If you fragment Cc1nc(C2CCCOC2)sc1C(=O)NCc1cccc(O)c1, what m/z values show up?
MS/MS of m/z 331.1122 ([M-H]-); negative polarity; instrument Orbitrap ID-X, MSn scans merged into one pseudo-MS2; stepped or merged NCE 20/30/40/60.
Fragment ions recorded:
Mass, Abundance
41.998, 100
70.996, 33
120.045, 2
148.040, 74
182.064, 7
331.112, 12
